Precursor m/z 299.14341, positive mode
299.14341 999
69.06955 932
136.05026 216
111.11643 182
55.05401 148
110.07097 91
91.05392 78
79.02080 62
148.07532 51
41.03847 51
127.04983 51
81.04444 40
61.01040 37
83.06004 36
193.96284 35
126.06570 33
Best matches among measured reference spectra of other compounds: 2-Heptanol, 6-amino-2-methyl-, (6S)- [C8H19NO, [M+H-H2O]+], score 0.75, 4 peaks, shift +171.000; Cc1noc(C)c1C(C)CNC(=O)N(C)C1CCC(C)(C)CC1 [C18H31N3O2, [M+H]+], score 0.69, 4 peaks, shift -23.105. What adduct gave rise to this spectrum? [M+H]+. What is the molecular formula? C14H22N2O3S. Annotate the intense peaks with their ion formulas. 111.11643 C8H15+; 69.06955 C5H9+; 55.05401 C4H7+. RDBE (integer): 5. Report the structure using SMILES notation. CC1CC(C)CC(c2nc(C3(S(C)(=O)=O)CC3)no2)C1. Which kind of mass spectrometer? Orbitrap ID-X. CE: merged NCE 20/45/60.
